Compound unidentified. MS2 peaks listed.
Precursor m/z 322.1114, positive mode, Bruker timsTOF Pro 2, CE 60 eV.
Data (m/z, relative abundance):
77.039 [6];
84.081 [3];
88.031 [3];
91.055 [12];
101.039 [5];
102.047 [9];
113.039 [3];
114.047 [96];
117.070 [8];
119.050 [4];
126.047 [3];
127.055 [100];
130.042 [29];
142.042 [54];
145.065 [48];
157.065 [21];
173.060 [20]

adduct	[M+H]+
neutral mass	321.1035
precursor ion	C16H20NO4S+
diagnostic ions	77.039 = phenyl
formula	C16H19NO4S
rdbe	8
groups	methoxy; sulfonamide; benzene ring
smiles	COc1ccc(S(=O)(=O)NCC2CCCO2)c2ccccc12
